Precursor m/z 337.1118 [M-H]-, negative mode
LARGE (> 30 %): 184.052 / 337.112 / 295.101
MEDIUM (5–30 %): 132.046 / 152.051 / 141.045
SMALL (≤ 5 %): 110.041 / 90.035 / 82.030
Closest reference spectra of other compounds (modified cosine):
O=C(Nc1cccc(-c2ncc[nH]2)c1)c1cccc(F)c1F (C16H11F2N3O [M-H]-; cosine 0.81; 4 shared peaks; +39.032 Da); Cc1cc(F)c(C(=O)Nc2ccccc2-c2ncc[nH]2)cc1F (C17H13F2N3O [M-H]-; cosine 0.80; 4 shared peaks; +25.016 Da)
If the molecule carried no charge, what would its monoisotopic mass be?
338.1179
Which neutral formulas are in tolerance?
C18H24ClO2P (-3.5 ppm), C18H15FN4O2 (+3.5 ppm), C10H20ClFN8S (-4.0 ppm); 73 CHNOPSFCl formulas within 10 ppm
What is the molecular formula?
C18H15FN4O2
Which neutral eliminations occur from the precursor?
C2H2O (ketene) to 295.101
Write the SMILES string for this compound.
CC(=O)Nc1ccc(F)c(C(=O)Nc2cccc(-c3ncc[nH]3)c2)c1
Instrument:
Bruker timsTOF Pro 2
Energy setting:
stepped 20/40/60 eV
CCS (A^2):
186.3
